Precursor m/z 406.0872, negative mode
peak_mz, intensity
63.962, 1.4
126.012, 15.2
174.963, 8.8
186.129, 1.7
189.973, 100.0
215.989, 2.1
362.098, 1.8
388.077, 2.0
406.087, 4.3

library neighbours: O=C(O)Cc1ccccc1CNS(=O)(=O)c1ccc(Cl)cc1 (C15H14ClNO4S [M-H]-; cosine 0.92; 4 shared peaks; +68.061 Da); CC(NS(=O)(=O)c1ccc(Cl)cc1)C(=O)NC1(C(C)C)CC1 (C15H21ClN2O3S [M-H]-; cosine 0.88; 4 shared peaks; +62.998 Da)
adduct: [M-H]-
neutral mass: 407.0958
formula: C20H22ClNO4S
smiles: Cc1ccc2c(c1CCC(=O)O)CCC(NS(=O)(=O)c1ccc(Cl)cc1)C2
name: terutroban
instrument: Orbitrap ID-X
collision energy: NCE 45%
